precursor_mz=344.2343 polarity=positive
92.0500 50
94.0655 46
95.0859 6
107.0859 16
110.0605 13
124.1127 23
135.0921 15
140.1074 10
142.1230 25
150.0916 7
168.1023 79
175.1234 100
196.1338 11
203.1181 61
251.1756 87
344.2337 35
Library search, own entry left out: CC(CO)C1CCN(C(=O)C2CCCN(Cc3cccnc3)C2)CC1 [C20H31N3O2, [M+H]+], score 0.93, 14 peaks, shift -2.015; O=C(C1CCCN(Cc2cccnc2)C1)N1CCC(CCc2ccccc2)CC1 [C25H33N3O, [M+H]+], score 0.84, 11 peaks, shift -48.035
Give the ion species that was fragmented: [M+H]+
Neutral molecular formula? C20H29N3O2
Calc. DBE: 8
Functional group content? amide, alcohol, tertiary amine, pyridine, piperidine, pyrrolidine
Suggested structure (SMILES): O=C(C1CCCN(Cc2cccnc2)C1)N1CC2CCC(O)CC2C1
MS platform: Bruker timsTOF Pro 2
CE: 40 eV
CCS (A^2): 189.6
